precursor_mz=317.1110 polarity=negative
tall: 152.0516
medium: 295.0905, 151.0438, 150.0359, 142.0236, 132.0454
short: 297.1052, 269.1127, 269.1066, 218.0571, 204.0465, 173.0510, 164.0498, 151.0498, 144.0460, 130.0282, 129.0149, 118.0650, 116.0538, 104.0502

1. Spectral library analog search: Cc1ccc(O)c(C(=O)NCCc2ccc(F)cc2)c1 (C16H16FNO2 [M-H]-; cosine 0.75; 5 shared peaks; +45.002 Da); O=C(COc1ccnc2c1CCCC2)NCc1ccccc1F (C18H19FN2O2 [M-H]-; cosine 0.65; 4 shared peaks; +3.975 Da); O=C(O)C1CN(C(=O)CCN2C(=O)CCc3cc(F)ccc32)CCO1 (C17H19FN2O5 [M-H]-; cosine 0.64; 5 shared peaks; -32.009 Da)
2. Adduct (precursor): [M-H]-
3. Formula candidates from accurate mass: C17H16F2N2O2 (+0.9 ppm), C14H20ClF5 (+2.9 ppm), C9H15FN8O4 (-5.5 ppm), C11H18F4N2O4 (-6.3 ppm); 57 CHNOPSFCl formulas within 10 ppm
4. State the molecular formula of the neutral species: C17H16F2N2O2
5. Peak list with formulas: 152.0516 C8H7FNO-; 151.0438 C8H6FNO-; 150.0359 C8H5FNO-; 142.0236 C7H4F2O-; 132.0454 C8H6NO-
6. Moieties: amide; phenol; benzene ring; pyridine; aryl fluoride
7. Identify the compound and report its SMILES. O=C(NCCc1c(F)cc(O)cc1F)C1CC1c1cccnc1
8. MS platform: Bruker timsTOF Pro 2
9. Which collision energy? 40 eV
10. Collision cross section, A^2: 168.9
